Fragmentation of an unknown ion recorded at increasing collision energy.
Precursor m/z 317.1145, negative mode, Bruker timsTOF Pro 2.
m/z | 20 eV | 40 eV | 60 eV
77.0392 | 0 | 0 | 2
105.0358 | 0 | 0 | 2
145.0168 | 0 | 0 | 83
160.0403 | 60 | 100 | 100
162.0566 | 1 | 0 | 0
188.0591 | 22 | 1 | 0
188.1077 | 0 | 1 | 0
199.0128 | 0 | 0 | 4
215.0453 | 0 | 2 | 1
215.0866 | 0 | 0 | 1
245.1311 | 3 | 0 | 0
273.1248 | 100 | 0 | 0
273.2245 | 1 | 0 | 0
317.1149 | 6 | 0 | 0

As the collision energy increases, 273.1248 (C15H17N2O3-) gives way to 160.0403 (C9H6NO2-) as the dominant ion.
Adduct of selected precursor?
[M-H]-
Dominant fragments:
273.1248 C15H17N2O3-, 188.0591 C10H8N2O2-, 160.0403 C9H6NO2-, 145.0168 C8H3NO2-
MolecularFormula:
C16H18N2O5
Connectivity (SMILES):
CC(C)CC(NC(=O)c1ccc2c(c1)C(=O)N(C)C2=O)C(=O)O
So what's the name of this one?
(2R)-4-methyl-2-[(2-methyl-1,3-dioxo-2,3-dihydro-1H-isoindol-5-yl)formamido]pentanoic acid
